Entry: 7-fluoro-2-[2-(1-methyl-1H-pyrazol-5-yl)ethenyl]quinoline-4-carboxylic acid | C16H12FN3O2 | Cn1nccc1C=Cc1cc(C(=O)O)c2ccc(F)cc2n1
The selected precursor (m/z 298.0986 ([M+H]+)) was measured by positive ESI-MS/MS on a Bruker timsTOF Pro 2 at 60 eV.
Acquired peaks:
Product m/z,INTENSITY
107.0291,166
119.0294,139
126.0339,375
134.0405,319
146.0406,675
157.0449,164
172.0556,209
184.0563,640
185.0638,1000
196.0566,187
197.0633,191
198.0713,341
208.0557,261
209.0641,644
210.0636,580
211.0671,361
223.0682,185
238.0767,227
242.0625,139
CCS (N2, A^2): 171.1
